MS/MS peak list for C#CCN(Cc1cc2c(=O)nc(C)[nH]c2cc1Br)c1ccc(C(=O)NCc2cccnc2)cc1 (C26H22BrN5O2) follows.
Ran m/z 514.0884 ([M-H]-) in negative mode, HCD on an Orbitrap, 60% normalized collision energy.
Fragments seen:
78.9186, 100
92.0503, 2
103.0299, 2
133.0405, 4
238.0978, 23
249.9737, 55
250.9817, 7
281.9635, 4
474.0547, 5
